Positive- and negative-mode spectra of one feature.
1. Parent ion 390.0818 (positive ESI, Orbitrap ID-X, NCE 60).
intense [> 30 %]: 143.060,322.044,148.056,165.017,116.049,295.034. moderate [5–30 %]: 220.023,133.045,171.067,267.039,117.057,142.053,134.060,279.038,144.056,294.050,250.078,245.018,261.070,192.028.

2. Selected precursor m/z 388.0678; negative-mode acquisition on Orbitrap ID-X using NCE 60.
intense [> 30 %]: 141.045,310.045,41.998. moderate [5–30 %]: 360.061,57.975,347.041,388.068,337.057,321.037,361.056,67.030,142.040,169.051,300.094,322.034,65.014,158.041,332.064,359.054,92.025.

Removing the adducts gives 389.0745 from 390.0818 as [M+H]+, 389.0751 from 388.0678 as [M-H]-.
Question: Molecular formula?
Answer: C20H12FN5OS
Question: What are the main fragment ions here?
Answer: from the [M-H]- precursor, 321.037 C17H8FN3OS-; 142.040 C8H4N3-; 67.030 C3H3N2-; 65.014 C3HN2-; 41.998 CNO-
Question: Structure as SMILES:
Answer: O=c1[nH]c(-c2ccnc(-n3cccn3)c2)nc2cc(-c3ccc(F)cc3)sc12
